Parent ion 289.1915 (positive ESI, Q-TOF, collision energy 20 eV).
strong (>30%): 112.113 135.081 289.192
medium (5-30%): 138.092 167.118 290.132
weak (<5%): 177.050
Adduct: [M+H-H2O]+
Formula: C17H26N2O3
Smiles: COc1ccc(CNC(=O)N2CCCC2C(C)(C)O)cc1C
